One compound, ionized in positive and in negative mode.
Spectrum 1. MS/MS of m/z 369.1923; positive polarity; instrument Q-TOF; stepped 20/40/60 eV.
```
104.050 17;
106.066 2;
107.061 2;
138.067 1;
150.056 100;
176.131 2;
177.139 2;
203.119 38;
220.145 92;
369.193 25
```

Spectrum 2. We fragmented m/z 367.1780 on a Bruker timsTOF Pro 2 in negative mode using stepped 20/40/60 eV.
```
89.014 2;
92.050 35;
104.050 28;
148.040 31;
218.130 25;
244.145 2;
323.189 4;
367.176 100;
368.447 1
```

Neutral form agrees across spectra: 368.1850 from 369.1923 as [M+H]+, 368.1853 from 367.1780 as [M-H]-.
Question: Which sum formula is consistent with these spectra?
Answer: C20H24N4O3
Question: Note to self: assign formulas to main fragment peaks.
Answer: from the [M+H]+ precursor, 220.145 C12H18N3O+; 203.119 C12H15N2O+; 150.056 C8H8NO2+; 104.050 C7H6N+
Question: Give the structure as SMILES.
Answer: O=C(NC(Cc1ccncc1)C(=O)O)c1ccc(N2CCCCCC2)nc1
Question: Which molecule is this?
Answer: 2-{[6-(azepan-1-yl)pyridin-3-yl]formamido}-3-(pyridin-4-yl)propanoic acid
